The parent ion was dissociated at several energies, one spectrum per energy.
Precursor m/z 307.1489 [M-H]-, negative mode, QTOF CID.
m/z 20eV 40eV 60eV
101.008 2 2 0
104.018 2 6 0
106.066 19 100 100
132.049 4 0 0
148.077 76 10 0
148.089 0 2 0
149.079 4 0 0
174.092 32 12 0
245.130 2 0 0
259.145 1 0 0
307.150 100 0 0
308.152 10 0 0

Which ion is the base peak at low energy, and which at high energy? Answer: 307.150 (C16H23N2O2S-) and 106.066 (C7H8N-), respectively.
1. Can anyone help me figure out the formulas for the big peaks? 174.092 C11H12NO-; 148.077 C9H10NO-; 106.066 C7H8N-
2. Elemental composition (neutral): C16H24N2O2S
3. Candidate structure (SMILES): Cc1cccc(NC(=O)CC(C)NCC2(O)CCSC2)c1
